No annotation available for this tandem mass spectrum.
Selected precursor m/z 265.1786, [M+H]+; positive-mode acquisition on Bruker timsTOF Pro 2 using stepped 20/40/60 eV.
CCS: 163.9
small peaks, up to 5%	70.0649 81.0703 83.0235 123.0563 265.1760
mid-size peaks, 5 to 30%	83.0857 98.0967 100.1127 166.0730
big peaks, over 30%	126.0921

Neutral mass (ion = [M+H]+): 265.1786 - 1.0073 = 264.1713 Da.
10 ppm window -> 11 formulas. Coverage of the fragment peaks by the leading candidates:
C10H25N4O2P -0.7 ppm, 98%
C9H21FN6O2 +1.2 ppm, 86%
C12H20N6O +5.5 ppm, 100%
Chosen: C12H20N6O. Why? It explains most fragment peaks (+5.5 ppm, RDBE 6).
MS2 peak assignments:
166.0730 C6H8N5O+, loss of C6H13N
126.0921 C7H12NO+, loss of C5H9N5
100.1127 C6H14N+, loss of C6H7N5O
98.0967 C6H12N+, loss of C6H9N5O
83.0857 C6H11+, loss of C6H10N6O
Fragment-to-structure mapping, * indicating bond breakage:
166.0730 *C(=O)NCc1nnnn1C1CC1
126.0921 *C(=O)N1CCCC1CC
100.1127 *N1CCCC1CC
98.0967 *N1CCCC1CC
It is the C12H20N6O compound drawn as CCC1CCCN1C(=O)NCc1nnnn1C1CC1.
